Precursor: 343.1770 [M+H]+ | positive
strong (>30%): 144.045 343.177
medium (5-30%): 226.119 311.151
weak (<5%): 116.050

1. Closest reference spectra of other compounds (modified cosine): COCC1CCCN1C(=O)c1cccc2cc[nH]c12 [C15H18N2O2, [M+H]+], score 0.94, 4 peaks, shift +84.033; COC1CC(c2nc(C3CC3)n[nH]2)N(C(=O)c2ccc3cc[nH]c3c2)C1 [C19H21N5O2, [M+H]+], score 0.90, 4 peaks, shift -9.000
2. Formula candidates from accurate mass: C12H28Cl2N6O (-1.3 ppm), C18H22N4O3 (+1.6 ppm), C13H22F4N4O2 (+5.4 ppm), C18H25ClF2N2 (+6.7 ppm); 49 CHNOPSFCl formulas within 10 ppm
3. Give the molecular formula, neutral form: C18H22N4O3
4. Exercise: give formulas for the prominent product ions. 311.151 C17H19N4O2+, 226.119 C10H16N3O3+, 144.045 C9H6NO+
5. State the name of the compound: (3aR,7aS)-5-(1H-indole-7-carbonyl)-1-(2-methoxyethyl)-octahydro-1H-imidazo[4,5-c]pyridin-2-one
6. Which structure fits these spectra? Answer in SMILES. COCCN1C(=O)NC2CN(C(=O)c3cccc4cc[nH]c34)CCC21
7. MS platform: Bruker timsTOF Pro 2
8. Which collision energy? 20 eV
9. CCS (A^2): 170.9
